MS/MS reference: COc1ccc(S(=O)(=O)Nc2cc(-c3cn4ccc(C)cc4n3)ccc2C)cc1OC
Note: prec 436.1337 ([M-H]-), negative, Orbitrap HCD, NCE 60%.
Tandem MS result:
M/Z,intensity,annotation
63.962,20,O2S-
95.014,17,
109.029,12,
122.037,20,C7H6O2-
123.009,15,
123.045,38,C7H7O2-
138.032,59,
156.996,11,C6H5O3S-
185.999,21,
201.022,48,C8H9O4S-
272.120,10,
314.130,18,
315.114,22,
324.114,47,
342.125,100,
356.140,14,
